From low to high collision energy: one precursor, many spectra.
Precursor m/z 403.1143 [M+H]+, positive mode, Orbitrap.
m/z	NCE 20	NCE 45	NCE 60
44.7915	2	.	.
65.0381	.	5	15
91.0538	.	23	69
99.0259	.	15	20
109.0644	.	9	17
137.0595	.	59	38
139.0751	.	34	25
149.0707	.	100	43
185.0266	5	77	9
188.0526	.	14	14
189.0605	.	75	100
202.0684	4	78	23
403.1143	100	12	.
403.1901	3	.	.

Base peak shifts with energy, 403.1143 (C20H23N2O3S2+) first, then 189.0605 (C11H11NS+) at the top of the ramp.
FRAGMENTS	202.0684 C12H12NS+, 189.0605 C11H11NS+, 188.0526 C11H10NS+, 185.0266 C8H9O3S+, 109.0644 C7H9O+, 91.0538 C7H7+
FORMULA	C20H22N2O3S2
SMILES	COc1ccc(S(=O)(=O)NCCc2sc(-c3ccccc3)nc2C)cc1C
